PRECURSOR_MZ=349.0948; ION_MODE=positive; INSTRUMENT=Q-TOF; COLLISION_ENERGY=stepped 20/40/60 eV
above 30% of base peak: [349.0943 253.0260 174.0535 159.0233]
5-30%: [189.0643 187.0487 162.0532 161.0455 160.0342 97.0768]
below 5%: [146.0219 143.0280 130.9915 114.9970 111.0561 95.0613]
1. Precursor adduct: [M+H]+
2. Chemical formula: C13H15F3N4O2S
3. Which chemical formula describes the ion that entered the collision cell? C13H16F3N4O2S+
4. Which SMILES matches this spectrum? c1nn(CC)cc1S(=O)(=O)NCCc1cc(C(F)(F)F)ccn1
